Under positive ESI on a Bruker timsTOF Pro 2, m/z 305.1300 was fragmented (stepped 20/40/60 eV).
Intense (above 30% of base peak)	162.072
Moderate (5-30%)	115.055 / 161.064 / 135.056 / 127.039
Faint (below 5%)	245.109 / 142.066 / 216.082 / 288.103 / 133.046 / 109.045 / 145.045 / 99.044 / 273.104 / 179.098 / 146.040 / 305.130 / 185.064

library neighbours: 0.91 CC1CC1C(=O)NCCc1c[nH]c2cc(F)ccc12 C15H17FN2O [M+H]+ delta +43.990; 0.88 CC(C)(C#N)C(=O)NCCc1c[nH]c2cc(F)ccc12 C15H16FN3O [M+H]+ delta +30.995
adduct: [M+H]+
neutral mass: 304.1223
formula: C16H17FN2O3
fragments: 288.103 C16H15FNO3+, 245.109 C14H14FN2O+, 216.082 C13H11FNO+, 162.072 C10H9FN+, 161.064 C10H8FN+, 133.046 C9H6F+, 127.039 C6H7O3+, 109.045 C7H6F+
smiles: COC(=O)C1CC1C(=O)NCCc1c[nH]c2ccc(F)cc12
